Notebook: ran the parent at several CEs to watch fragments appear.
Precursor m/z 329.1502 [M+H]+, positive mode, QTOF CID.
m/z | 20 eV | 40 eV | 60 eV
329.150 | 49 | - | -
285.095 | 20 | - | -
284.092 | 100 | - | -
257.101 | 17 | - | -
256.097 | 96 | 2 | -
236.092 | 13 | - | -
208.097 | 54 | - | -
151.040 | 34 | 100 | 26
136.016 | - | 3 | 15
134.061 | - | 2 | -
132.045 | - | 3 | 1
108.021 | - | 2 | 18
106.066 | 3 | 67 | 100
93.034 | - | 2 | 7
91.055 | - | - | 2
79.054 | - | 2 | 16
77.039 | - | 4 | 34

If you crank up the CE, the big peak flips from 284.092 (C16H14NO4+) to 106.066 (C7H8N+).
Which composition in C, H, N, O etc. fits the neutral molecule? C18H20N2O4
Tentative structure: COc1cccc(C(=O)N(C)C)c1OCC(=O)Nc1ccccc1
